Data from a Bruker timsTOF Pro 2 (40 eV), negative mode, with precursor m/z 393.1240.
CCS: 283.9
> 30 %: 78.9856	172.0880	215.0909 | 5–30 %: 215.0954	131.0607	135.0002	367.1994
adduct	[M+HCOO]-
formula	C16H20N4O3S
fragments	172.0880 C10H10N3-, 78.9856 CH3O2S-
smiles	c1ccccc1-n1cc(NC(=O)NC2(C)CCS(=O)(=O)C2)c(C)n1
